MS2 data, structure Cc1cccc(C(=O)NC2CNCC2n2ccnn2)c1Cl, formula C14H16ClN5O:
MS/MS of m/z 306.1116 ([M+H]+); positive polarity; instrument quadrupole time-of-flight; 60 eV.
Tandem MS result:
x=68.050 y=6 (C4H6N+)
x=83.061 y=4 (C4H7N2+)
x=89.039 y=37 (C7H5+)
x=91.054 y=4 (C7H7+)
x=99.000 y=19
x=125.016 y=100 (C7H6Cl+)
x=153.011 y=21 (C8H6ClO+)
